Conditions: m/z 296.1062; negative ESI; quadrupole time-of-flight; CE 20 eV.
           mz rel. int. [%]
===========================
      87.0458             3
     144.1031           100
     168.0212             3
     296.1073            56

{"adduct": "[M-H]-", "formula": "C15H20ClNO3", "fragments": "168.0212 C8H7ClNO-; 144.1031 C7H14NO2-", "name": "3-[2-(3-chlorophenyl)acetamido]-2,2,3-trimethylbutanoic acid", "smiles": "CC(C)(NC(=O)Cc1cccc(Cl)c1)C(C)(C)C(=O)O"}
